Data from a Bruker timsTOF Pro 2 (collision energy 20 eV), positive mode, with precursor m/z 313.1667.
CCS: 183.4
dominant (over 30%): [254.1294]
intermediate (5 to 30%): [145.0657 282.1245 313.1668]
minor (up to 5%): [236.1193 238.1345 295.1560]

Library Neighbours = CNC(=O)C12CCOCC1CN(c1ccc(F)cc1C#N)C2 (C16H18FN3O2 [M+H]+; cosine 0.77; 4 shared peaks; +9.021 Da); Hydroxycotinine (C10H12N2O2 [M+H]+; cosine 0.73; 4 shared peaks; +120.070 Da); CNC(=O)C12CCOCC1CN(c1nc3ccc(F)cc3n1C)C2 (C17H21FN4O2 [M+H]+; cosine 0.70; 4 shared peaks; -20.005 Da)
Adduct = [M+H]+
Formula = C17H20N4O2
Fragments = 295.1560 C17H19N4O+; 282.1245 C16H16N3O2+; 254.1294 C15H16N3O+; 145.0657 C10H9O+
Neutral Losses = H2O (water) to 295.1560, CH5N (methylamine) to 282.1245
Smiles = CNC(=O)C(Cc1c[nH]cn1)NC(=O)c1cccc(C2CC2)c1
Name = (2S)-2-[(3-cyclopropylphenyl)formamido]-3-(1H-imidazol-4-yl)-N-methylpropanamide
